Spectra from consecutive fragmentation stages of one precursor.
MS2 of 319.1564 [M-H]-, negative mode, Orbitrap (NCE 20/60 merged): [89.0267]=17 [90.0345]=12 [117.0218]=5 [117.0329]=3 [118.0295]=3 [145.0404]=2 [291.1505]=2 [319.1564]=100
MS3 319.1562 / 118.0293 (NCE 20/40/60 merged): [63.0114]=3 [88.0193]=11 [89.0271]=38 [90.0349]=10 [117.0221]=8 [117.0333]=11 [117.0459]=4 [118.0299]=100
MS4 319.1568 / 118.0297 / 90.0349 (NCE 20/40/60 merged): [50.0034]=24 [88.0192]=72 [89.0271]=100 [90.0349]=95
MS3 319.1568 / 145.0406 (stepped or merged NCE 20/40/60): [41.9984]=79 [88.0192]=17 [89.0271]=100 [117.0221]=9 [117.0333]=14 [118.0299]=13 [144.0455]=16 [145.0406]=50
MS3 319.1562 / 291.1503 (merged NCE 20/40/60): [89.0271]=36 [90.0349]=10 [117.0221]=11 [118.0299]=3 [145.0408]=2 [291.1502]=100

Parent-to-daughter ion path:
C19H19N4O-, minus N2 gives C19H19N2O-
Question: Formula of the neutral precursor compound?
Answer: C19H20N4O
Question: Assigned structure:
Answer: Cc1ccccc1C1CCN(C(=O)c2ccc3n[nH]nc3c2)CC1
